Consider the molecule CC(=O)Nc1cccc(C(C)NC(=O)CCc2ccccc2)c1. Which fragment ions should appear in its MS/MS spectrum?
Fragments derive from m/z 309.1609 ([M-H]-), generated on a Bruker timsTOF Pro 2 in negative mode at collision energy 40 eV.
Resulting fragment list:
m/z 309.162(76) (C19H21N2O2-);293.128(39) (C18H17N2O2-);267.151(365) (C17H19N2O-);203.083(40) (C11H11N2O2-);177.103(63) (C10H13N2O-);175.087(33) (C10H11N2O-);174.093(39) (C11H12NO-);161.074(198);160.076(999) (C10H10NO-);148.076(186) (C9H10NO-);135.092(109) (C8H11N2-);134.061(131) (C8H8NO-);131.050(51) (C9H7O-);118.066(879) (C8H8N-);118.031(25) (C7H4NO-);92.050(75) (C6H6N-).
Collision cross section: 177.5
